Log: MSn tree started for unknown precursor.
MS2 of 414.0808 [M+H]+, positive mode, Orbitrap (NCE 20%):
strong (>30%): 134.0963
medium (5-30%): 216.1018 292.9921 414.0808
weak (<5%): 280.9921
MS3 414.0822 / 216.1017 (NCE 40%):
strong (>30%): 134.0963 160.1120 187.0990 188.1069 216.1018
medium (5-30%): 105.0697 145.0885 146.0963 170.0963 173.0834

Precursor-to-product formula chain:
C20H21BrN3O2+, minus C7H7BrN2 gives C13H14NO2+
Which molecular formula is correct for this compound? C20H20BrN3O2
Deduced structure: Cc1ccc(N2CC(C(=O)NN=Cc3ccc(Br)cc3)CC2=O)c(C)c1
Which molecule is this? N'-[(E)-(4-bromophenyl)methylidene]-1-(2,4-dimethylphenyl)-5-oxopyrrolidine-3-carbohydrazide
